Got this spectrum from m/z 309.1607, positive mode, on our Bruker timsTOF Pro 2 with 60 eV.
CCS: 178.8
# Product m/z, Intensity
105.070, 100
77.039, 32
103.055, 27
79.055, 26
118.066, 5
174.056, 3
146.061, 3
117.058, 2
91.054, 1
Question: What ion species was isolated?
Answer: [M+H]+
Question: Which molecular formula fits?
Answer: C19H20N2O2
Question: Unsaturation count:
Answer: 11
Question: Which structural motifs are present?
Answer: amide; lactam; benzene ring
Question: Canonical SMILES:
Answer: Cc1ccc(CN(C)C(=O)c2ccc3c(c2)CCC(=O)N3)cc1
